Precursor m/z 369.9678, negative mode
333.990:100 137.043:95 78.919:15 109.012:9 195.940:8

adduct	[M+Cl]-
formula	C15H14BrNOS
groups	amide; benzene ring; thiophene; aryl bromide
smiles	O=C(Nc1ccc(Br)cc1)c1cc2c(s1)CCCC2
name	N-(4-bromophenyl)-4,5,6,7-tetrahydro-1-benzothiophene-2-carboxamide
instrument	Orbitrap ID-X, MSn scans merged into one pseudo-MS2
collision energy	NCE 15/20/40/60 merged
